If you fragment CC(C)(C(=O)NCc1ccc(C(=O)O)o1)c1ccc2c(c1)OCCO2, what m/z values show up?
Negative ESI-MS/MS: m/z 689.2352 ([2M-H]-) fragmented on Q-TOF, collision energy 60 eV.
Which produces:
- large, above 30% of base peak: 300.1245 274.1091
- medium, 5-30%: 177.0923
- small, below 5%: 151.0766
Ion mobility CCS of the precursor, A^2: 245.2
